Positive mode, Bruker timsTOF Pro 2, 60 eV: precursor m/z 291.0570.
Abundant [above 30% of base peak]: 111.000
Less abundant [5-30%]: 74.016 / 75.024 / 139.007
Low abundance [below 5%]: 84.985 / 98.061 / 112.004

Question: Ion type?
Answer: [M+H]+
Question: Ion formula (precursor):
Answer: C11H16ClN2O3S+
Question: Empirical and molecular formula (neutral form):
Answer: C11H15ClN2O3S
Question: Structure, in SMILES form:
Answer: NCC1CN(S(=O)(=O)c2ccc(Cl)cc2)CCO1
